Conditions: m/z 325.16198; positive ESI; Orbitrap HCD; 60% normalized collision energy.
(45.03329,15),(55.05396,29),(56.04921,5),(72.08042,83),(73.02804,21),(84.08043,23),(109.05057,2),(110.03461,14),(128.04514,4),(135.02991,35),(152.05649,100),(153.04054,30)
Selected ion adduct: [M+H]+
Possible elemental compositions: C13H20N6O4 (+0.3 ppm), C10H21FN6O5 (-3.2 ppm), C18H25FO2S (-3.8 ppm); 17 CHNOPSFCl formulas within 5 ppm
Suggest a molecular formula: C13H20N6O4
Product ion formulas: 152.05649 C5H6N5O+, 135.02991 C5H3N4O+, 84.08043 C5H10N+, 72.08042 C4H10N+, 55.05396 C4H7+
Based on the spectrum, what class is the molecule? Amino acids, peptides, and analogues
Known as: Valacyclovir
Translate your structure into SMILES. CC(C)C(N)C(=O)OCCOCn1cnc2c(=O)nc(N)[nH]c21
